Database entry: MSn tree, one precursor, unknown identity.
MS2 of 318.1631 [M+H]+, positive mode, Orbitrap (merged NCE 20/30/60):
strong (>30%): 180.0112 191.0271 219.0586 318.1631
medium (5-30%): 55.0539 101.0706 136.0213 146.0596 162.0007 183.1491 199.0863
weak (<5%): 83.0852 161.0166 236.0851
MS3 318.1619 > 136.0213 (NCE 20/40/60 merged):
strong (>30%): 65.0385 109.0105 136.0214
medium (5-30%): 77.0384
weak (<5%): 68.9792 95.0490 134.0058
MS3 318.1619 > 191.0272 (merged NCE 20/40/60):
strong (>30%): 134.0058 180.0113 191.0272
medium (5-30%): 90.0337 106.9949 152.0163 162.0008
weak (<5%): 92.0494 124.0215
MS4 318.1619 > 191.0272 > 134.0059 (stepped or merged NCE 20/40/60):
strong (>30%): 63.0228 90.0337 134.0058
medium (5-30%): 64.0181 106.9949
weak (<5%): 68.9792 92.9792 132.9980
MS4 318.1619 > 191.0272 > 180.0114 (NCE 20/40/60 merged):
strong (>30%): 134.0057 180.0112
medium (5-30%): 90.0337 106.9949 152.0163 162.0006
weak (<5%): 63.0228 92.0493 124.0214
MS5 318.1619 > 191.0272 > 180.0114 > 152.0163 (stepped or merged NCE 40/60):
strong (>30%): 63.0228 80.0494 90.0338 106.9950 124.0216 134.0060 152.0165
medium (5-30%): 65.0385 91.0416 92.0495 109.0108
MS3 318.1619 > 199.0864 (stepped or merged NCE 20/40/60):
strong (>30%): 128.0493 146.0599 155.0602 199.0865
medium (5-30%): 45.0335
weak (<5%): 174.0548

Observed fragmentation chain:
C17H24N3OS+ -(C10H18N2O)-> C7H6NS+
C17H24N3OS+ -(C8H17N)-> C9H7N2OS+ -(C2H3NO)-> C7H4NS+
Question: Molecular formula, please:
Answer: C17H23N3OS
Question: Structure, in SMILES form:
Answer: N(CCCNC1CCCCC1)C(=O)c1nc2ccccc2s1
Question: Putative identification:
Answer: N-[3-(cyclohexylamino)propyl]-1,3-benzothiazole-2-carboxamide
